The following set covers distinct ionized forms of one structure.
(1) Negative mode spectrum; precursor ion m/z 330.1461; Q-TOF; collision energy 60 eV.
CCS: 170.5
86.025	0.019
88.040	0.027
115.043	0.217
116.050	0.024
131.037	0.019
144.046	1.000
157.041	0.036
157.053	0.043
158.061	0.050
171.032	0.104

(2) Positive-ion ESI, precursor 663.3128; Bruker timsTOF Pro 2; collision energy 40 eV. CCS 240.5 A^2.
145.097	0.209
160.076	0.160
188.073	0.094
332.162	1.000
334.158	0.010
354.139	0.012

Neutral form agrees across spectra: 331.1534 from 330.1461 as [M-H]-; 331.1528 from 663.3128 as [2M+H]+.
Top-ranked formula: C17H21N3O4
Which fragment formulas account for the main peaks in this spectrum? from the [M-H]- precursor, 171.032 C10H5NO2-, 158.061 C10H8NO-, 157.053 C10H7NO-, 144.046 C9H6NO-, 115.043 C8H5N-
Structural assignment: CNC(=O)C1CN(C(=O)Cc2c[nH]c3cccc(OC)c23)CCO1
